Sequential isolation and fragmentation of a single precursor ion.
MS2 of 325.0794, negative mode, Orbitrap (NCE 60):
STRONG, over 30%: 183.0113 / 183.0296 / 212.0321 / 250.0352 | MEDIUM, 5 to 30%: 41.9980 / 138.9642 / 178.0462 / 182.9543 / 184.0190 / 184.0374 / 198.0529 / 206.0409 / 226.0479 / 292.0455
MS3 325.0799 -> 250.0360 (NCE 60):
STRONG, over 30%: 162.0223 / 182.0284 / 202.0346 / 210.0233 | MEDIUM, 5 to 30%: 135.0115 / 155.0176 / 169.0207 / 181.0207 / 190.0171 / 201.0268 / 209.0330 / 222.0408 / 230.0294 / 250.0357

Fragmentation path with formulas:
C15H12F3N2O3- -(C3H7O2)-> C12H5F3N2O-
1. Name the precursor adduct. [M-H]-
2. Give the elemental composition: C15H13F3N2O3
3. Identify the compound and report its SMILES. CC1(O)CN(C(=O)c2cc3ccc(C(F)(F)F)cc3[nH]c2=O)C1
